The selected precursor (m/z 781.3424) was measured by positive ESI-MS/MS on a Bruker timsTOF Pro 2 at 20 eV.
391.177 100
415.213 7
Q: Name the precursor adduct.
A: [2M+H]+
Q: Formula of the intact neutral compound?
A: C22H22N4O3
